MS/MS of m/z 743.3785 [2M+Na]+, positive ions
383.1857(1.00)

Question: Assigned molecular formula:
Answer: C22H24N4O
Question: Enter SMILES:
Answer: Cc1nc2ccccc2nc1CN(C)C1CCN(Cc2ccccc2)C1=O
Question: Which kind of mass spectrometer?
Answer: Bruker timsTOF Pro 2
Question: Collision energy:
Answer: 60 eV
Question: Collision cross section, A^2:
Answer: 265.6
